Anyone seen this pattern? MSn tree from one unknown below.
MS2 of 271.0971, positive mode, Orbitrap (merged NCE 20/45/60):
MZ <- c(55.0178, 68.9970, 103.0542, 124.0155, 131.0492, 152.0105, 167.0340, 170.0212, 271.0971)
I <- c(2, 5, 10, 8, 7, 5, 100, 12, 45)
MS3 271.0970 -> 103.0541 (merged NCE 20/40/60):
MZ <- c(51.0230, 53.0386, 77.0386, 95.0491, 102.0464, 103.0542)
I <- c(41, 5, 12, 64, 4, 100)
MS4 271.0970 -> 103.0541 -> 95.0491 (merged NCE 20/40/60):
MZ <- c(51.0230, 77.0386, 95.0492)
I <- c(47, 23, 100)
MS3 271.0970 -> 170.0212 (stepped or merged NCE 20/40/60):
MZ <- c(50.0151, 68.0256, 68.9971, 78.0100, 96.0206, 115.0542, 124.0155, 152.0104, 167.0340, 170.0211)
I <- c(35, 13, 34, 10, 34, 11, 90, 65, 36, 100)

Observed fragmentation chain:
C16H15O4+ -(C8H8O4)-> C8H7+
Ion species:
[M+H]+
Determine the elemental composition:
C16H14O4
Which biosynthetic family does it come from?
Shikimates and Phenylpropanoids > Flavonoids
Elucidated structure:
COc1cc(O)cc2c1C(=O)CC(c1ccccc1)O2
Name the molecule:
Alpinetin
It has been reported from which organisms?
Boesenbergia rotunda, Alpinia mutica and 13 more
